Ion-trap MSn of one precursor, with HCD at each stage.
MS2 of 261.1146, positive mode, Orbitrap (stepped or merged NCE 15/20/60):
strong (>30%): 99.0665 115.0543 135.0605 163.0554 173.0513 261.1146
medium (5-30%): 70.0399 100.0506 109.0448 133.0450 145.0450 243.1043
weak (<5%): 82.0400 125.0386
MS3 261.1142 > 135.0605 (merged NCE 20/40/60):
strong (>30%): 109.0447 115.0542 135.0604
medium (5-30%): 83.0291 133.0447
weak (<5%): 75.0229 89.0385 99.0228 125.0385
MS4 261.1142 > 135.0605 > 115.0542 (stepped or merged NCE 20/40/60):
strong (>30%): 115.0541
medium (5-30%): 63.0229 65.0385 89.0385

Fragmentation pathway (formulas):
C13H14FN4O+ -(C4H6N4O)-> C9H8F+ -(FH)-> C9H7+
Q: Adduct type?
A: [M+H]+
Q: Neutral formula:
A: C13H13FN4O
Q: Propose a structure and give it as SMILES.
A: O=C(NCc1ncn[nH]1)C1CC1c1ccc(F)cc1
